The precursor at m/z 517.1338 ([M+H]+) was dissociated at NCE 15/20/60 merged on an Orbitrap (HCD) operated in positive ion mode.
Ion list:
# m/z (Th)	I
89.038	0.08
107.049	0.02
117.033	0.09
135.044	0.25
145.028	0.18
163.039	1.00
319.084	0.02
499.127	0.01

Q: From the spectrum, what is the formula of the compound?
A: C25H24O12
Q: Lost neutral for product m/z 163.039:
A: C16H18O9
Q: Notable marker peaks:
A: 163.039 = caffeoyl acylium
Q: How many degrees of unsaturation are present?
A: 14
Q: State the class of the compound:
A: Alcohols and polyols
Q: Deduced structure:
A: c1(O)ccc(C=CC(=O)OC2(C(=O)O)CC(O)C(O)C(OC(=O)C=Cc3ccc(O)c(O)c3)C2)cc1O
Q: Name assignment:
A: Cynarin
Q: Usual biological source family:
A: Asteraceae
